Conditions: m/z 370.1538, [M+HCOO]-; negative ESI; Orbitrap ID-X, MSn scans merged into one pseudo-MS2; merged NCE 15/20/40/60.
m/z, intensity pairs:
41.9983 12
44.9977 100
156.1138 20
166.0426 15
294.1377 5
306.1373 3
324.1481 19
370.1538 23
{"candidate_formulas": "C16H24ClN3O2 (-0.3 ppm), C9H24ClN9S (-2.4 ppm), C12H22F3N5S (+2.4 ppm), C12H25FN3O4P (-3.3 ppm); 12 CHNOPSFCl formulas within 5 ppm", "formula": "C16H24ClN3O2", "neutral_losses": "CH2O2 (formic acid from the adduct) to 324.1481", "diagnostic_ions": "41.9983 = cyanate", "smiles": "c1(Cl)ccc(C(CO)CNC(=O)NCC2CCCC2N)cc1"}
